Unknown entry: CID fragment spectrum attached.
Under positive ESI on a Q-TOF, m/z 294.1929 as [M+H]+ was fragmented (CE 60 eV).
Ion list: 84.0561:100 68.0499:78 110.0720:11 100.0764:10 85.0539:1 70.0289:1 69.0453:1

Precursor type [M+H]+; M(neutral) = 294.1929 - 1.0073 = 293.1856 Da.
Note: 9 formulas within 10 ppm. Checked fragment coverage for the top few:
C14H23N5O2 +1.5 ppm, 100%
C11H24FN5O3 -2.4 ppm, 100%
C12H28N3O3P -4.1 ppm, 95%
Result: C14H23N5O2 (+1.5 ppm, RDBE 6). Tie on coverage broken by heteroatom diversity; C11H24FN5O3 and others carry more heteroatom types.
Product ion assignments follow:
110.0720 C5H8N3+, loss of C9H16N2O2
100.0764 C5H10NO+, loss of C9H14N4O
84.0561 C3H6N3+, loss of C11H18N2O2
68.0499 C4H6N+, loss of C10H18N4O2
Likely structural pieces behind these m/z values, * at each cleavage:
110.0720 *CC(*)c1nncn1C
100.0764 *C1CC(OC)CN1*
84.0561 *c1nncn1C
68.0499 *CC1CC1N*
What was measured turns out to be CCC1CC1NC(=O)N1CC(OC)CC1c1nncn1C, i.e. C14H23N5O2.
